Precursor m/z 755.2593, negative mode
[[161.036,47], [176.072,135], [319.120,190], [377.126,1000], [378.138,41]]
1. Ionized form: [2M-H]-
2. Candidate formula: C20H18N4O4
3. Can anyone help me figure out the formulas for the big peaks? 377.126 C20H17N4O4-; 319.120 C18H15N4O2-; 176.072 C10H10NO2-; 161.036 C8H5N2O2-
4. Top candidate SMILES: O=C(COc1ccc(N2CCCC2=O)cc1)Nc1cccc(-c2nnco2)c1
5. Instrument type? Bruker timsTOF Pro 2
6. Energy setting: 20/40/60 eV combined
7. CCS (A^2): 263.9
